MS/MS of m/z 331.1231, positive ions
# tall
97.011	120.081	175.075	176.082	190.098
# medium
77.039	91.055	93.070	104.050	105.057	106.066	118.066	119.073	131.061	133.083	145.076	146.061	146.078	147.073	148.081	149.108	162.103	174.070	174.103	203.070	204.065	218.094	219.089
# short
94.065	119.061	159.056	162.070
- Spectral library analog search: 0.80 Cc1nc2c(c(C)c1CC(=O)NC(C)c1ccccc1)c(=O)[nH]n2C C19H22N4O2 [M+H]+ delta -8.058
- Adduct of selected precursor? [M+H]+
- Chemical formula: C16H18N4O2S
- Top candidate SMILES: Cc1nc2c(c(C)c1CC(=O)NCc1cccs1)c(=O)[nH]n2C
- Instrument: Bruker timsTOF Pro 2
- Energy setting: 60 eV
- CCS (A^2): 181.4
